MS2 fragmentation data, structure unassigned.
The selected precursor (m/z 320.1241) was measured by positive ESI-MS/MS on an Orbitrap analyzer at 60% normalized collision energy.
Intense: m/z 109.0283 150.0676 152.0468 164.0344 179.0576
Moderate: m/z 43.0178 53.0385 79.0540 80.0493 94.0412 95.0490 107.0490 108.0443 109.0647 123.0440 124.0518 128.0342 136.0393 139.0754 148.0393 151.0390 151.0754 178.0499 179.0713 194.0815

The [M+H]+ assignment implies a neutral mass of 320.1241 - 1.0073 = 319.1168 Da.
23 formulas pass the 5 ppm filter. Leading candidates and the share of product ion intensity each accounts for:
C15H17N3O5 0.0 ppm, 96%
C13H19F2N3O2S +0.7 ppm, 96%
C9H18N7O4P +3.2 ppm, 96%
C12H18FN3O6 -3.6 ppm, 77%
Fragment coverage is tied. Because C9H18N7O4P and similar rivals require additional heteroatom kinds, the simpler C15H17N3O5 is chosen (0.0 ppm; RDBE 9).
Going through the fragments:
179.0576 C9H9NO3+, loss of C6H9N2O2
152.0468 C8H8O3+, loss of C7H10N3O2
150.0676 C9H10O2+, loss of C6H8N3O3
139.0754 C8H11O2+, loss of C7H7N3O3
124.0518 C7H8O2+, loss of C8H10N3O3
Verdict: COc1cc(OC)c(OC)cc1C=NNC(=O)c1cc(C)on1 (formula C15H17N3O5).
